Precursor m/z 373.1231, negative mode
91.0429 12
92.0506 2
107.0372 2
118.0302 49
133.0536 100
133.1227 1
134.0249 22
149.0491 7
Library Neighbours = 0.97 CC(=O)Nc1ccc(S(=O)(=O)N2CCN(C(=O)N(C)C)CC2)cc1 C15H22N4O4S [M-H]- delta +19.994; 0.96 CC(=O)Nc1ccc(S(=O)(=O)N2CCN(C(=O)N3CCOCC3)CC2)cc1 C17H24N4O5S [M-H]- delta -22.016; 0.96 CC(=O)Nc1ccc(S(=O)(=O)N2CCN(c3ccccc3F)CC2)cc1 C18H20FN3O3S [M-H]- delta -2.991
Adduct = [M-H]-
Candidate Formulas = C19H22N2O4S (+0.9 ppm), C12H17ClF2N10 (+2.5 ppm), C21H24Cl2N2 (-3.4 ppm); 115 CHNOPSFCl formulas within 10 ppm
Formula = C19H22N2O4S
Smiles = COc1ccc(C2CCN(S(=O)(=O)c3ccc(NC(C)=O)cc3)C2)cc1
Instrument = Bruker timsTOF Pro 2
Collision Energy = 60 eV
Ccs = 181.5
